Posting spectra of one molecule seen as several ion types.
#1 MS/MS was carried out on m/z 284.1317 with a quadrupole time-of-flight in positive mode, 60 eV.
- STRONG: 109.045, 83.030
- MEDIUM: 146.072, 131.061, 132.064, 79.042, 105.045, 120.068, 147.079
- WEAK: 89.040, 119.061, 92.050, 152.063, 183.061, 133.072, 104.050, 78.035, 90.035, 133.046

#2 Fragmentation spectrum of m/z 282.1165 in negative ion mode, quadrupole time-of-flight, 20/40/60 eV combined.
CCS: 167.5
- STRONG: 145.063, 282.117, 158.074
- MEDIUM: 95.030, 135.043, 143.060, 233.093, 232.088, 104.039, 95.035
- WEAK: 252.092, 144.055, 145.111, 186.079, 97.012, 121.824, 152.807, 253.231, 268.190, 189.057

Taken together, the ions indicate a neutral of 283.1244 from 284.1317 as [M+H]+, 283.1238 from 282.1165 as [M-H]-.
Formula: C15H14FN5
Fragments: from the [M-H]- precursor, 186.079 C9H8N5-; 144.055 C8H6N3-; 95.030 C6H4F-
Smiles: c1ccc(CNc2cccc(-n3nnnc3C)c2)c(F)c1
